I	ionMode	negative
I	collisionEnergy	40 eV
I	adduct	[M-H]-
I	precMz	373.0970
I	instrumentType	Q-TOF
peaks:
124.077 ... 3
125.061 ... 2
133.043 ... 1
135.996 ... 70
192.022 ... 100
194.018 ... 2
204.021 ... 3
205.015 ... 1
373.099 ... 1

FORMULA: C19H19ClN2O4
SMILES: c1(-c2oc(CNC(=O)C3CC4(C3)CC4C(=O)O)nc2C)ccc(Cl)cc1
